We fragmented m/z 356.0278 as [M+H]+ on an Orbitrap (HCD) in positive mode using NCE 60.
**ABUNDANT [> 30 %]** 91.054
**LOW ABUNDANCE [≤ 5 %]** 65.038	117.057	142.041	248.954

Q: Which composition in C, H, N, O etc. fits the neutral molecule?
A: C18H14BrNO2
Q: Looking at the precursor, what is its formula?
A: C18H15BrNO2+
Q: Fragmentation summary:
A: 248.954 C11H6BrO2+; 142.041 C10H6O+; 91.054 C7H7+; 65.038 C5H5+
Q: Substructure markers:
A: 91.054 = benzyl/tropylium
Q: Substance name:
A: N-benzyl-7-bromo-1-benzoxepine-4-carboxamide
Q: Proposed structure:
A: c1(Br)ccc2c(c1)C=C(C(=O)NCc1ccccc1)C=CO2
